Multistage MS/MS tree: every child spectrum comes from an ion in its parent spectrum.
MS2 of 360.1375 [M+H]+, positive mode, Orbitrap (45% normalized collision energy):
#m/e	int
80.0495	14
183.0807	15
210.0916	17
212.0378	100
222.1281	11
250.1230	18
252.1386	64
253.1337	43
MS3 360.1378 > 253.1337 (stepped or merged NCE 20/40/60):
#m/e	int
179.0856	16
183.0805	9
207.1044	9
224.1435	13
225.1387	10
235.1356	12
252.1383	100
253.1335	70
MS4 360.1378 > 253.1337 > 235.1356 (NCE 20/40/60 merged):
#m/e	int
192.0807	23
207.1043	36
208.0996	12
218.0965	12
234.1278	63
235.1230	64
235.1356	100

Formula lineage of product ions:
C18H22N3O3S+ -(C2H5NO2S)-> C16H17N2O+
{"formula": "C18H21N3O3S", "smiles": "Cc1cc(S(N)(=O)=O)cc(C(=O)N2CCCC2c2ccncc2)c1C"}
